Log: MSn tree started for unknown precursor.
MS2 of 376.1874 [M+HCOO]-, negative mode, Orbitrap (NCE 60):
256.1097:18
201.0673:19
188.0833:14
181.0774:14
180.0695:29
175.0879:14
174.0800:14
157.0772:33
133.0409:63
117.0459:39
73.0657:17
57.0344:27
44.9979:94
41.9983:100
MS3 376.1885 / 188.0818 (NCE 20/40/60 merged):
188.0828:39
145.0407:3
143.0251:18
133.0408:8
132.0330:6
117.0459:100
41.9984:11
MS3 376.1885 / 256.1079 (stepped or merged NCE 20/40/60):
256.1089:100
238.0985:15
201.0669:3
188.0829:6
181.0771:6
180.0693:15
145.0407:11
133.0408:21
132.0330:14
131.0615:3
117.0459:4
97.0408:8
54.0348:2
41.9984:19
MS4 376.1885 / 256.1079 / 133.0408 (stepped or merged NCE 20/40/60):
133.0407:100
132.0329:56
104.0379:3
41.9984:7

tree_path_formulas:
C19H26N3O5-, minus C9H16O4 gives C10H10N3O-
C19H26N3O5-, minus C5H12O3 gives C14H14N3O2-, minus C7H9NO gives C7H5N2O-
FORMULA: C18H25N3O3
SMILES: CC(C)(C)OC(=O)N1CC(Nc2ccccc2NC(=O)C2CC2)C1
